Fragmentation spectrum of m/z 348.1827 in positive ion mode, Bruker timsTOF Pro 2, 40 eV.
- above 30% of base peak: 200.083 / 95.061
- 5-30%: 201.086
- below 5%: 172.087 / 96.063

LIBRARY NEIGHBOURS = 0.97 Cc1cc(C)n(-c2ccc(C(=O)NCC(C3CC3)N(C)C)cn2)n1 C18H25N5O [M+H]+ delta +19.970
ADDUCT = [M+H]+
FORMULA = C20H21N5O
FRAGMENTS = 200.083 C11H10N3O+, 95.061 C5H7N2+
GROUPS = amide, pyridine, pyrazole
SMILES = n1ccccc1CN(C(=O)c1ccc(-n2nc(C)cc2C)nc1)C1CC1
